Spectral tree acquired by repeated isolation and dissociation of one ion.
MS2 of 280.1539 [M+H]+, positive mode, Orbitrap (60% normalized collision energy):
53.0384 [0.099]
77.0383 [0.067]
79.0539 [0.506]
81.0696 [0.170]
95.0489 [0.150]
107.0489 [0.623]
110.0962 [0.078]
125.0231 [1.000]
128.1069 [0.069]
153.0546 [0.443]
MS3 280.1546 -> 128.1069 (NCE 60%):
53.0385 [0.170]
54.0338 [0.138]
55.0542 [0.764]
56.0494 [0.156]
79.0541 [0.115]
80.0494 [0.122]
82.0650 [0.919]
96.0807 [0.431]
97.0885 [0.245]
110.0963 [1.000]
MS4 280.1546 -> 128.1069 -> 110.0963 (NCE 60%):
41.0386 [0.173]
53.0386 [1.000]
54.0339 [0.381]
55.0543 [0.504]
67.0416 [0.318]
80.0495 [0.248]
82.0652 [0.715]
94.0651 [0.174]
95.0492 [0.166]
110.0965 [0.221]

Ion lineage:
C15H22NO4+ -(C8H8O3)-> C7H14NO+ -(H2O)-> C7H12N+
- State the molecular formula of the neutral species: C15H21NO4
- Molecular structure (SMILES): CCc1oc(C(=O)O)cc1CN1CCCC2OCCC21
- Any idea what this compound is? rac-4-{[(3aR,7aR)-octahydrofuro[3,2-b]pyridin-4-yl]methyl}-5-ethylfuran-2-carboxylic acid
